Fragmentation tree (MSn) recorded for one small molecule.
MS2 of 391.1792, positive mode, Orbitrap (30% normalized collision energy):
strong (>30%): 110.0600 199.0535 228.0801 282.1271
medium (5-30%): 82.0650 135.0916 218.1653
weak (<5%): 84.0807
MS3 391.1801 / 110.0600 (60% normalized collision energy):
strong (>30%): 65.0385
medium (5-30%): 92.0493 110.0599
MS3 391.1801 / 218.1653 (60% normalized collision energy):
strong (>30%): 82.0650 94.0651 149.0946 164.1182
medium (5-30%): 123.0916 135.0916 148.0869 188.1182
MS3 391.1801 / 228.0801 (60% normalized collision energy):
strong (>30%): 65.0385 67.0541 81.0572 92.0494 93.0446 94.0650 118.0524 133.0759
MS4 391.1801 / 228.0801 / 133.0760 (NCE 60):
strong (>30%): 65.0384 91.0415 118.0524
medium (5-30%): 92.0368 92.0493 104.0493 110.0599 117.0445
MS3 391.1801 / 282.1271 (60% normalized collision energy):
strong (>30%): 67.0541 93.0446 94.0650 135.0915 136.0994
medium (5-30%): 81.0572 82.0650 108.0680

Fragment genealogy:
C19H27N4O3S+, minus C13H19N3O2S gives C6H8NO+
C19H27N4O3S+, minus C10H13NO gives C9H14N3O2S+, minus CH5NO2S gives C8H9N2+
C19H27N4O3S+, minus C6H7NO gives C13H20N3O2S+
1. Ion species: [M+H]+
2. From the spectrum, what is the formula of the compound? C19H26N4O3S
3. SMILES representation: Cc1cccnc1OC1CCN(S(=O)(=O)c2c3c(nn2C)CCCC3)CC1
